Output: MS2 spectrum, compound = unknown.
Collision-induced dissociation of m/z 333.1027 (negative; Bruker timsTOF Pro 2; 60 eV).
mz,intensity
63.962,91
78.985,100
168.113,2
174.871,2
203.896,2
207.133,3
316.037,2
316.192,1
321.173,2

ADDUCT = [M-H]-
FORMULA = C15H18N4O3S
SMILES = Cc1c(NC(=O)N2CCS(=O)(=O)CC2)cnn1-c1ccccc1
NAME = N-(5-methyl-1-phenyl-1H-pyrazol-4-yl)-1,1-dioxo-1lambda6-thiomorpholine-4-carboxamide
